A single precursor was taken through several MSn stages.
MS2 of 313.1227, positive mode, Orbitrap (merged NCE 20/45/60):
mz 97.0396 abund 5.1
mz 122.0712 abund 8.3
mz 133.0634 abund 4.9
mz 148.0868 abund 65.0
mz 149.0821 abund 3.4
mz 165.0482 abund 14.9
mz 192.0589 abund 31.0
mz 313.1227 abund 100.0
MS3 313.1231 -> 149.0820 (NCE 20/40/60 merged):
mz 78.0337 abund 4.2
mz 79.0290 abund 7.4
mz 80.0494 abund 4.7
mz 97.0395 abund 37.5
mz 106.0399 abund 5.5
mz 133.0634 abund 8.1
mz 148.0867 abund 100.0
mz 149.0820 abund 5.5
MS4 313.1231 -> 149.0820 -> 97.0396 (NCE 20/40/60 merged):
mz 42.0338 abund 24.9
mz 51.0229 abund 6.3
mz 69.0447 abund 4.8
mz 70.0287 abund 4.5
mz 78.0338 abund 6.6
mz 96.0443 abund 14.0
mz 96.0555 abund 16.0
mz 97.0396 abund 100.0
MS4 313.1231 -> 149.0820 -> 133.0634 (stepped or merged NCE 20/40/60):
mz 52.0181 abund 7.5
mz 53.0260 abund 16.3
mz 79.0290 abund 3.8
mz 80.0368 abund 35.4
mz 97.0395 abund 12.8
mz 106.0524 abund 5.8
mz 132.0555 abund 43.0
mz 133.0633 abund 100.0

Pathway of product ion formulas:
C15H17N6S+ -(C8H8N2S)-> C7H9N4+ -(H2N)-> C7H7N3+
{"adduct": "[M+H]+", "formula": "C15H16N6S", "smiles": "Cc1csc2c(N3CCN(c4ncccn4)CC3)ncnc12"}
